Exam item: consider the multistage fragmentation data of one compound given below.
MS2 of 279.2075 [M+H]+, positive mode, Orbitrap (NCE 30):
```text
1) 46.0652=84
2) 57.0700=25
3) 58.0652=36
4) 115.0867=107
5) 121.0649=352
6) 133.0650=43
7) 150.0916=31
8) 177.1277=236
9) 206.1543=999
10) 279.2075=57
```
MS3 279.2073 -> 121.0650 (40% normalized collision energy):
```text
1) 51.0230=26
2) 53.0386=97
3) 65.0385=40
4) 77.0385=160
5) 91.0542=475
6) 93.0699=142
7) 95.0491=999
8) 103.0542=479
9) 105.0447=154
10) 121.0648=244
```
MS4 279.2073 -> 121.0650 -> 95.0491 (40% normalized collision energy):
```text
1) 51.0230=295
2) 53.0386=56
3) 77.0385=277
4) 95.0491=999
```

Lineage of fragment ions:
C16H27N2O2+ -(C8H18N2O)-> C8H9O+ -(C2H2)-> C6H7O+
Empirical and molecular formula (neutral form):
C16H26N2O2
Name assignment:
Evenamide
Connectivity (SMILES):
CCCCOc1cccc(CCNCC(=O)N(C)C)c1
